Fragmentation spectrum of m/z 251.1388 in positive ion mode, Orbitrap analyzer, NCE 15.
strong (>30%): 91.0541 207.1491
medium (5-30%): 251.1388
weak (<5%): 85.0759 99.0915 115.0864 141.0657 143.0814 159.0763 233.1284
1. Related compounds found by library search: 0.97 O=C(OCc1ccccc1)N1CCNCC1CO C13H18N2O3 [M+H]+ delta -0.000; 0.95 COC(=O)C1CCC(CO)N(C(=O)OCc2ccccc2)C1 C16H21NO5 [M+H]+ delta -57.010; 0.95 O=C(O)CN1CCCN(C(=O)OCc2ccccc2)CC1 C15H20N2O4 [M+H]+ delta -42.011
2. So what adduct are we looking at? [M+H]+
3. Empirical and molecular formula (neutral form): C13H18N2O3
4. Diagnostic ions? 91.0541 = benzyl/tropylium
5. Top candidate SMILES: c1cccc(COC(=O)N2CCNC(CO)C2)c1
